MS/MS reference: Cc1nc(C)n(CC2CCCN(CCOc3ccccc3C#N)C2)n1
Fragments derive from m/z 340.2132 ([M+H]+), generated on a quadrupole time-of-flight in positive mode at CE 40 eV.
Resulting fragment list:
82.0654 5 C5H8N+
96.0808 3 C6H10N+
97.0888 7 C6H11N+
110.0968 9 C7H12N+
125.1200 5 C8H15N+
146.0602 8 C9H8NO+
175.0870 5 C10H11N2O+
189.1027 100 C11H13N2O+
241.1345 3 C15H17N2O+
243.1498 33 C15H19N2O+
